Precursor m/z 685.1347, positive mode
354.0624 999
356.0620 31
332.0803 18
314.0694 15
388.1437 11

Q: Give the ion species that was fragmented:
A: [2M+Na]+
Q: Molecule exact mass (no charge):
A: 331.0726
Q: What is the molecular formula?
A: C13H17NO7S
Q: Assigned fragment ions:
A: 354.0624 C13H17NNaO7S+
Q: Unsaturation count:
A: 6
Q: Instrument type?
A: Bruker timsTOF Pro 2
Q: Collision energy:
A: 40 eV
Q: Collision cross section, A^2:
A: 256.2
